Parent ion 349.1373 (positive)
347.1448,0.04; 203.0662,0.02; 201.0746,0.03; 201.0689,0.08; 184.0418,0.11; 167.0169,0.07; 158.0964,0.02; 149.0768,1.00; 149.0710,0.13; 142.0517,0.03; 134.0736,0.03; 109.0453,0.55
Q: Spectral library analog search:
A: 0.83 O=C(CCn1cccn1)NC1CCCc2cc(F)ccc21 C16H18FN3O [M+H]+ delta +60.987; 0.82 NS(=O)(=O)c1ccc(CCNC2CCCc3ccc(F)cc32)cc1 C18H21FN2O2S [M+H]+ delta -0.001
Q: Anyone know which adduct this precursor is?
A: [M+H]+
Q: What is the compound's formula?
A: C18H21FN2O2S
Q: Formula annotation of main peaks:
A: 184.0418 C8H10NO2S+, 149.0768 C10H10F+, 109.0453 C7H6F+
Q: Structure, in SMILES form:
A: CC1Cc2ccc(F)cc2C1NCCc1ccc(S(N)(=O)=O)cc1
Q: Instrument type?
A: Bruker timsTOF Pro 2
Q: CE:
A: 20/40/60 eV combined
Q: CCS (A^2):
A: 253.9
